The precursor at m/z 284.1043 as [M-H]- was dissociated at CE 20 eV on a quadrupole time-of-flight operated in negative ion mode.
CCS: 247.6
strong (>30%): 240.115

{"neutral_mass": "285.1113", "candidate_formulas": "C15H15N3O3 (+0.8 ppm), C10H15F4N3O2 (+5.4 ppm), C10H24ClN3S2 (+5.5 ppm), C13H12FN7 (-7.9 ppm), C9H20ClN3O5 (+8.5 ppm); 29 CHNOPSFCl formulas within 10 ppm", "formula": "C15H15N3O3", "fragments": "240.115 C14H14N3O-", "neutral_losses": "CO2 (carbon dioxide) to 240.115", "groups": "carboxylic acid; amide; benzene ring; pyrazole", "smiles": "O=C(NC(C(=O)O)c1ccccc1)c1n[nH]c2c1CCC2"}
